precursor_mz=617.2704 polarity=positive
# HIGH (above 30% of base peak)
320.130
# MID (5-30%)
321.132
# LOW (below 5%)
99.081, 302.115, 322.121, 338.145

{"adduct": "[2M+Na]+", "formula": "C15H23NO3S", "fragments": "320.130 C15H23NNaO3S+", "smiles": "CCS(=O)(=O)c1ccc(N(C)CC2CCOCC2)cc1", "instrument": "Bruker timsTOF Pro 2", "collision_energy": "60 eV", "ccs": "266.3"}
